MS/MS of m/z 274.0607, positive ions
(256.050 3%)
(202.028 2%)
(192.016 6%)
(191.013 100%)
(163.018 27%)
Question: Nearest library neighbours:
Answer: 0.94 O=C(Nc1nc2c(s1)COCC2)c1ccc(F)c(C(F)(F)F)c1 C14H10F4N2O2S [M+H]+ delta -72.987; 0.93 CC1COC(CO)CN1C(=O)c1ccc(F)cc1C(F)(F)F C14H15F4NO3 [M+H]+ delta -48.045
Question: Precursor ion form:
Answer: [M+H]+
Question: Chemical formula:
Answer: C11H7F4N3O
Question: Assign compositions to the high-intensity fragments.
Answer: 256.050 C11H6F4N3+, 191.013 C8H3F4O+, 163.018 C7H3F4+
Question: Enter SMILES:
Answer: O=C(Nc1cn[nH]c1)c1cccc(C(F)(F)F)c1F
Question: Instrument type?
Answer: Bruker timsTOF Pro 2
Question: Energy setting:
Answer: 40 eV
